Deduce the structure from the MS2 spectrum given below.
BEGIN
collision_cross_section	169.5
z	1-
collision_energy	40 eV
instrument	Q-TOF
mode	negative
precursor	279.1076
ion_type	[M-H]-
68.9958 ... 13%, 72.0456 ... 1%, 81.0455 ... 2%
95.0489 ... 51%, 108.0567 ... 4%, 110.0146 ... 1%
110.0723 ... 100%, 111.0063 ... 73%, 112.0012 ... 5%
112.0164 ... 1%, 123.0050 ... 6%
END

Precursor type [M-H]-; M(neutral) = 279.1076 + 1.0073 = 280.1149 Da.
Got 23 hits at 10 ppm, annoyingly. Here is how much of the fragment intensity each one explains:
C10H15F3N4O2 +0.6 ppm, 98%
C8H20N6OS2 +3.1 ppm, 94%
C13H14F2N4O +4.7 ppm, 95%
C10H21ClN4OS +8.6 ppm, 95%
C9H21N4O2PS +9.3 ppm, 95%
The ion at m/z 68.9958 discriminates the candidates: C10H15F3N4O2 gives CF3-, while C13H14F2N4O offers no subformula.
Highest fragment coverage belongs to C10H15F3N4O2, which deviates by +0.6 ppm and has RDBE 4.
Diagnostic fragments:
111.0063 C3H2F3O-, loss of C7H12N4O
110.0723 C5H8N3-, loss of C5H6F3NO2
108.0567 C5H6N3-, loss of C5H8F3NO2
68.9958 CF3-, loss of C9H14N4O2
Record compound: 1-(1,3-dimethyl-1H-pyrazol-5-yl)-3-(4,4,4-trifluoro-3-hydroxybutyl)urea [C10H15F3N4O2] Cc1cc(NC(=O)NCCC(O)C(F)(F)F)n(C)n1
